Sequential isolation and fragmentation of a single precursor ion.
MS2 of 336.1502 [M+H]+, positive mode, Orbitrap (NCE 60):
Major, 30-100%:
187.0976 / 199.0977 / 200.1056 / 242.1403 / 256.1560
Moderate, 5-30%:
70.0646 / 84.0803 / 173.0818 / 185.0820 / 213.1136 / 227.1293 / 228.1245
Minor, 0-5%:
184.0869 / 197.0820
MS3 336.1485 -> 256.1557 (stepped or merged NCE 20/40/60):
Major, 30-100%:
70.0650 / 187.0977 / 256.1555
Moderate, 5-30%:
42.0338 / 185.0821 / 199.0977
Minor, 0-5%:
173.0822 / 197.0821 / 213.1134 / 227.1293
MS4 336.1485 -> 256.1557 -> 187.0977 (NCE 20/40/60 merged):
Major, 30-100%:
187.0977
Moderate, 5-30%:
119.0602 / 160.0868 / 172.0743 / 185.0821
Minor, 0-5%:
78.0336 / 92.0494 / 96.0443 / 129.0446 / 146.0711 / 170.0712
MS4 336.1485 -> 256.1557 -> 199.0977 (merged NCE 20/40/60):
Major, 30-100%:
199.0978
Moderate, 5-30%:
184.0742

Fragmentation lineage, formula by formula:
C15H22N5O2S+ -(CH4O2S)-> C14H18N5+ -(C4H7N)-> C10H11N4+
C15H22N5O2S+ -(CH4O2S)-> C14H18N5+ -(C3H7N)-> C11H11N4+
Molecular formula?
C15H21N5O2S
Connectivity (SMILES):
Cc1nc(N2CCC(N(C)S(C)(=O)=O)CC2)c2ccncc2n1
